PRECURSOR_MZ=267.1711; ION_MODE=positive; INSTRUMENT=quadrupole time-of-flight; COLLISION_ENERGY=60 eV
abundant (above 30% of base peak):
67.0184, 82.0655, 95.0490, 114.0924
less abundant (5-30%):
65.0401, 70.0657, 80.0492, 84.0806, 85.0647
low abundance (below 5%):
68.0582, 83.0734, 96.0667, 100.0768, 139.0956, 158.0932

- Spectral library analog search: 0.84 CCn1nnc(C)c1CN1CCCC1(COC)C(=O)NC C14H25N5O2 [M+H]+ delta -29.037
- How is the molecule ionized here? [M+H]+
- Neutral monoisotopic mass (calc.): 266.1630
- Determine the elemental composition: C14H22N2O3
- What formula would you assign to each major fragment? 114.0924 C6H12NO+; 82.0655 C5H8N+; 67.0184 C4H3O+
- Substructures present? amide, methoxy, pyrrolidine
- Identify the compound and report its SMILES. CNC(=O)C1(COC)CCCN1C(=O)C=C1CCC1
